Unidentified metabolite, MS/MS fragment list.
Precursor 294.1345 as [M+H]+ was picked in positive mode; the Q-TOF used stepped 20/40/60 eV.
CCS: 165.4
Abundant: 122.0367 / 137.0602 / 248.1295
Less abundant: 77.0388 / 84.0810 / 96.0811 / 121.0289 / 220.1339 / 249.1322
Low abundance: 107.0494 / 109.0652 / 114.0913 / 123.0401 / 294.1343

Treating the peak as [M+H]+ leaves a neutral of 294.1345 - 1.0073 = 293.1272 Da.
With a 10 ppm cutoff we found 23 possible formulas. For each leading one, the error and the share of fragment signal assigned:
C8H19N7O3S +0.7 ppm, 86%
C15H19NO5 +3.1 ppm, 95%
C13H21F2NO2S +3.8 ppm, 87%
C9H20N5O4P +6.6 ppm, 88%
C10H17F2N5O3 -9.3 ppm, 86%
Scoring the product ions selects C15H19NO5 (mass error +3.1 ppm, RDBE 7).
Fragment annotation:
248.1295 C14H18NO3+, loss of formic acid (or H2O + CO) (CH2O2)
137.0602 C8H9O2+, loss of C7H11NO3
122.0367 C7H6O2+, loss of C8H14NO3
121.0289 C7H5O2+, loss of C8H15NO3
96.0811 C6H10N+, loss of C9H10O5
Assign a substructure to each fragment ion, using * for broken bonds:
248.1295 *C1(NC(=O)COc2ccccc2OC)CCCC1
137.0602 *COc1ccccc1OC
122.0367 *Oc1ccccc1OC
121.0289 *Oc1ccccc1OC
Correct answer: COc1ccccc1OCC(=O)NC1(C(=O)O)CCCC1 with formula C15H19NO5
